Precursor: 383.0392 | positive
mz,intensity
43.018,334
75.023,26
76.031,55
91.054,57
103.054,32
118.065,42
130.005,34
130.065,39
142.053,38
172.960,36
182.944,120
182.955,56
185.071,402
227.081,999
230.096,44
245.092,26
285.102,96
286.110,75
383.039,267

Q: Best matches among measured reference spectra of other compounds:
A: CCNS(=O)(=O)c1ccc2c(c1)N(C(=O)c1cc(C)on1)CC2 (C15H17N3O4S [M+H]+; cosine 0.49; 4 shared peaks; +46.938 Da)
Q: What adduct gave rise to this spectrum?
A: [M+H]+
Q: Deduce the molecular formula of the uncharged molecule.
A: C19H15BrN2O2
Q: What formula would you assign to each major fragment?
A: 227.081 C13H11N2O2+, 185.071 C11H9N2O+, 43.018 C2H3O+
Q: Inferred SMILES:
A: c1ccc(-n2cc(C(=O)c3cccc(Br)c3)c(C(C)=O)n2)cc1C
Q: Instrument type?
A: Orbitrap ID-X, MSn scans merged into one pseudo-MS2
Q: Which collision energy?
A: merged NCE 20/40/45/60
